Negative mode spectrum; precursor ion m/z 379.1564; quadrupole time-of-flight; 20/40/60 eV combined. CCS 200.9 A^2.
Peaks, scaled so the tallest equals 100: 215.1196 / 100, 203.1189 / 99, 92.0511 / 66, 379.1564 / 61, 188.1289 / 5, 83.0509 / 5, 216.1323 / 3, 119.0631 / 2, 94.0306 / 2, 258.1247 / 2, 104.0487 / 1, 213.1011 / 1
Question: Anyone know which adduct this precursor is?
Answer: [M-H]-
Question: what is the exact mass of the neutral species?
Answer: 380.1649
Question: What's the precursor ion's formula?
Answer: C21H20FN4O2-
Question: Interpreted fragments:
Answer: 203.1189 C12H15N2O-; 92.0511 C6H6N-; 83.0509 C5H7O-
Question: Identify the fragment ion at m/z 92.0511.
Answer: C6H6N-
Question: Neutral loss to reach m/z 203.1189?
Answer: C9H5FN2O
Question: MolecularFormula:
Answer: C21H21FN4O2
Question: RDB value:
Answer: 13
Question: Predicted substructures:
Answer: amide; tertiary amine; benzene ring; piperidine; aryl fluoride
Question: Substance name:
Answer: 1-{[3-(4-fluorophenyl)-1,2,4-oxadiazol-5-yl]methyl}-N-phenylpiperidine-3-carboxamide
Question: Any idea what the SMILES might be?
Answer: O=C(Nc1ccccc1)C1CCCN(Cc2nc(-c3ccc(F)cc3)no2)C1
